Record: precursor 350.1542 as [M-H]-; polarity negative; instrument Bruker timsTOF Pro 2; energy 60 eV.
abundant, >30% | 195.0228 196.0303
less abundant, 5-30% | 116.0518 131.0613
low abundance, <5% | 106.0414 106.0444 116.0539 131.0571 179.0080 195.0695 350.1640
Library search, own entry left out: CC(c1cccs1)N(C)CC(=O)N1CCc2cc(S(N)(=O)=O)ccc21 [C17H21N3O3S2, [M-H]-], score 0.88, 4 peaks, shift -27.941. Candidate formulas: C17H25N3O3S (-0.5 ppm), C14H23F2N3O5 (+2.6 ppm), C18H26NO4P (+4.4 ppm), C12H20F3N7O2 (-4.5 ppm); 50 CHNOPSFCl formulas within 10 ppm. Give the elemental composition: C17H25N3O3S. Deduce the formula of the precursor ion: C17H24N3O3S-. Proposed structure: CCC1CCCCN1CC(=O)N1CCc2cc(S(N)(=O)=O)ccc21.
